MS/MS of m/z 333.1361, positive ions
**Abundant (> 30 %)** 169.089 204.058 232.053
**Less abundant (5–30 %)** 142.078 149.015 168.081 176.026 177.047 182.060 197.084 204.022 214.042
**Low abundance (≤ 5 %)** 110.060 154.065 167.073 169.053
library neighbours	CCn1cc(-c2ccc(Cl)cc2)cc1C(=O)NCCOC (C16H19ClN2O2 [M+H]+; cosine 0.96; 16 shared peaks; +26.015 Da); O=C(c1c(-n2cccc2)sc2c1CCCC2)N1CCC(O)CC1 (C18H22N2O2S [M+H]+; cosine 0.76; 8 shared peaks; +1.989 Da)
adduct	[M+H]+
formula	C18H21ClN2O2
smiles	CCn1cc(-c2ccc(Cl)cc2)cc1C(=O)NCC1CCCO1
name	4-(4-CHLOROPHENYL)-1-ETHYL-N-[(OXOLAN-2-YL)METHYL]-1H-PYRROLE-2-CARBOXAMIDE
instrument	Orbitrap ID-X
collision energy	NCE 60
